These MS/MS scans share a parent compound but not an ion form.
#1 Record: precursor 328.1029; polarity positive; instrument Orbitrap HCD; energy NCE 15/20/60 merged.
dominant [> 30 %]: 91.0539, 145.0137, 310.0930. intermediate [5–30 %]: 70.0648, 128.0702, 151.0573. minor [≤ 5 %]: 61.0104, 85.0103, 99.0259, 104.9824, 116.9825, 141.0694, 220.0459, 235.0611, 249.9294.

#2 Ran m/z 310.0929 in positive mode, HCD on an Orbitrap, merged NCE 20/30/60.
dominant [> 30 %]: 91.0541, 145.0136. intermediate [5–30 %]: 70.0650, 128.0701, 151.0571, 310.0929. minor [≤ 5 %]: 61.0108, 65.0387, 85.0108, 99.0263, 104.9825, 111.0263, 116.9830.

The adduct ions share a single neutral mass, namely 327.0956 from 328.1029 as [M+H]+, 327.0962 from 310.0929 as [M+H-H2O]+.
Question: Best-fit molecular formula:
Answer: C15H21NO3S2
Question: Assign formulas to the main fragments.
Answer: from the [M+H-H2O]+ precursor, 145.0136 C6H9S2+, 128.0701 C6H10NO2+, 116.9830 C4H5S2+, 91.0541 C7H7+, 70.0650 C4H8N+
Question: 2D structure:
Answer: O=C(COCc1ccccc1)NCC1(O)CSCCSC1
